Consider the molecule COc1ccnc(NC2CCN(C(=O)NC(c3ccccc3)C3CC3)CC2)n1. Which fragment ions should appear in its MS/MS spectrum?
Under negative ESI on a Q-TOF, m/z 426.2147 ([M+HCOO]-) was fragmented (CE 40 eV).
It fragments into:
m/z: 124.0901, abundance: 0.11 / m/z: 205.1071, abundance: 0.05 / m/z: 207.1249, abundance: 1.00, ion: C10H15N4O-
Ion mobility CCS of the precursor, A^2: 213.3
